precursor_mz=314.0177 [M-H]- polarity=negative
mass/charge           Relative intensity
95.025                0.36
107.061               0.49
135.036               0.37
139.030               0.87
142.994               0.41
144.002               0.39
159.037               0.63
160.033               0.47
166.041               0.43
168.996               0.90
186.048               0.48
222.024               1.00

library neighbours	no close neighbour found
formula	C12H11ClFN3O2S
fragments	144.002 C6H4ClFN-; 107.061 C6H7N2-
smiles	O=S(=O)(Nc1ccc(F)c(Cl)c1)c1cnc2n1CCC2
instrument	Bruker timsTOF Pro 2
collision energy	60 eV
ccs	170.8
